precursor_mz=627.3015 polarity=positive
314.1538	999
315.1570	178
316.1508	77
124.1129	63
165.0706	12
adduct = [2M+H]+
formula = C14H23N3O3S
fragments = 124.1129 C8H14N+
smiles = O=C(NCCN1CCCS1(=O)=O)NC1C2C3CCC(C3)C12
name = 1-[2-(1,1-dioxo-1lambda6,2-thiazolidin-2-yl)ethyl]-3-{tricyclo[3.2.1.0,2,4]octan-3-yl}urea
instrument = Bruker timsTOF Pro 2
collision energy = 20 eV
ccs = 242.9
